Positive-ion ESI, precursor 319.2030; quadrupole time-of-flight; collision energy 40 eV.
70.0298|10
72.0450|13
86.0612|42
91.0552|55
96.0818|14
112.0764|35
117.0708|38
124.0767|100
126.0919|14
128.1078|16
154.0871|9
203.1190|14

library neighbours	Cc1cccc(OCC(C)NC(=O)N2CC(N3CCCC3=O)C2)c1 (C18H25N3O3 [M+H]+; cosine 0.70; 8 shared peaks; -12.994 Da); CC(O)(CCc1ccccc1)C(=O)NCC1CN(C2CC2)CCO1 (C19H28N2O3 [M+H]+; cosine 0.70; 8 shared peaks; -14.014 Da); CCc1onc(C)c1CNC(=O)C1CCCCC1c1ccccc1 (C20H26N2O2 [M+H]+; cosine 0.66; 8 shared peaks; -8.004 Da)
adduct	[M+H]+
formula	C18H26N2O3
precursor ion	C18H27N2O3+
fragments	124.0767 C7H10NO+; 117.0708 C9H9+; 112.0764 C6H10NO+; 91.0552 C7H7+; 86.0612 C4H8NO+
diagnostic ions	91.0552 = benzyl/tropylium
smiles	COCC(Cc1ccccc1)NC(=O)N1CCOCC1C1CC1
